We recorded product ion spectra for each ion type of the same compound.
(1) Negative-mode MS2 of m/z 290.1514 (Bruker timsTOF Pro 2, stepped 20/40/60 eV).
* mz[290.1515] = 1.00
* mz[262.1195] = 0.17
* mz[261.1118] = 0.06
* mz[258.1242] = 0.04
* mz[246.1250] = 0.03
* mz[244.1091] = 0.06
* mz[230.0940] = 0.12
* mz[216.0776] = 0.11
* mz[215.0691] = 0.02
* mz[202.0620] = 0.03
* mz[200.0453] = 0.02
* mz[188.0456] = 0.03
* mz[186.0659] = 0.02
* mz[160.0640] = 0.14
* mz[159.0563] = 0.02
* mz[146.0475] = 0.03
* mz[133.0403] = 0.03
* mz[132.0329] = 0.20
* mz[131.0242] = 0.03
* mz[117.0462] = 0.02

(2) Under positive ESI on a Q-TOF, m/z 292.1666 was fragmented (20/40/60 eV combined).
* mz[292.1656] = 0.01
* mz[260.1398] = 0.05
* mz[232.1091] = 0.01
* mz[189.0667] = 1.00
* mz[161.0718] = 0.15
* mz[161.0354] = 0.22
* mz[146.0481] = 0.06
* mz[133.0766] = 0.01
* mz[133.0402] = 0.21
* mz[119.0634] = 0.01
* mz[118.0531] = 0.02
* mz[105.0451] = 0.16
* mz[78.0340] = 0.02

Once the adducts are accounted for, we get 291.1587 from 290.1514 as [M-H]-, 291.1593 from 292.1666 as [M+H]+.
Formula: C15H21N3O3
Fragments: from the [M-H]- precursor, 262.1195 C13H16N3O3-; 230.0940 C12H12N3O2-; 216.0776 C11H10N3O2-; 160.0640 C9H8N2O-; 132.0329 C7H4N2O-
Smiles: CCN(CCOC)C(=O)c1ccc2c(c1)[nH]c(=O)n2CC
